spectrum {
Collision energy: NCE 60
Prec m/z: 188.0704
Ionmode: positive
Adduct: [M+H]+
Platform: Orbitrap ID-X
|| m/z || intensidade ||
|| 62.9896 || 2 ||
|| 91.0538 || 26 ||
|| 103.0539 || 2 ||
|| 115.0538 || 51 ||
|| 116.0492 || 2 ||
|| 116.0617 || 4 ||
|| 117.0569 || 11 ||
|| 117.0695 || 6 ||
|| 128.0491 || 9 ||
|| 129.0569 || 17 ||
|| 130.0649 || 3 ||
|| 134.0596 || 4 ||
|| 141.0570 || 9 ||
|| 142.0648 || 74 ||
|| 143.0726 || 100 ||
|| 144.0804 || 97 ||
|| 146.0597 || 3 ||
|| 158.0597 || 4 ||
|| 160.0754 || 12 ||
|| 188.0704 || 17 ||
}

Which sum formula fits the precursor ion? C11H10NO2+. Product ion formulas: 160.0754 C10H10NO+; 158.0597 C10H8NO+; 144.0804 C10H10N+; 143.0726 C10H9N+; 142.0648 C10H8N+; 141.0570 C10H7N+; 129.0569 C9H7N+; 128.0491 C9H6N+. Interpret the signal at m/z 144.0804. C10H10N+. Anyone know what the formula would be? C11H9NO2. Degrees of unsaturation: 8. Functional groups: carboxylic acid; benzene ring; pyridine. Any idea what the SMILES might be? Cc1ccc(C(=O)O)c2cccnc12.
